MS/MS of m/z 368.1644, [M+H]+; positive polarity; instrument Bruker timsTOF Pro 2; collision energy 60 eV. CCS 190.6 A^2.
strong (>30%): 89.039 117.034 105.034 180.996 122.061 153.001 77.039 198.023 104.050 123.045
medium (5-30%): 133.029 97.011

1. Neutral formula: C17H25N3O4S
2. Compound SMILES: Cc1c(C(=O)N2CCC(N3CCOCC3)C2C)cccc1S(N)(=O)=O
